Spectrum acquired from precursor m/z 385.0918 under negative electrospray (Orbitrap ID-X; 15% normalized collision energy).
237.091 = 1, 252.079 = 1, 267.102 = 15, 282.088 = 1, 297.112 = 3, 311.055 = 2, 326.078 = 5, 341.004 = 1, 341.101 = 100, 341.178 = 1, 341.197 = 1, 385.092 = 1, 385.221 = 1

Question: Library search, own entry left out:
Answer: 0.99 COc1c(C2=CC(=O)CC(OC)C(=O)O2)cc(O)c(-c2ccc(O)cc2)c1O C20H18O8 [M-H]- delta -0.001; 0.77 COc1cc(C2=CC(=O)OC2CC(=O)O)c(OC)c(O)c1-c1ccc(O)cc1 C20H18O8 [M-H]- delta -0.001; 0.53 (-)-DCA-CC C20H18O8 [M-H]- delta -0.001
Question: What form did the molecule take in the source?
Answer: [M-H]-
Question: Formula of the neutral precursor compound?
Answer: C20H18O8
Question: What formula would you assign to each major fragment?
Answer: 341.101 C19H17O6-; 326.078 C18H14O6-; 297.112 C18H17O4-; 267.102 C17H15O3-
Question: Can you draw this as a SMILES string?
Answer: COc1cc(-c2ccc(O)cc2)c(OC)c(O)c1C1=CC(=O)OC1CC(=O)O
Question: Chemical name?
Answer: Terphenolide
